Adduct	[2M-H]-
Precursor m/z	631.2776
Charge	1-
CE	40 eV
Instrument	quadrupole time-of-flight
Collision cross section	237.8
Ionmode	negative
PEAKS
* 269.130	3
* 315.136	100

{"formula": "C17H20N2O4", "name": "1-(1-ethyl-1H-indole-3-carbonyl)-3-hydroxypiperidine-3-carboxylic acid", "smiles": "OC(=O)C1(O)CCCN(C(=O)c2cn(CC)c3ccccc23)C1"}
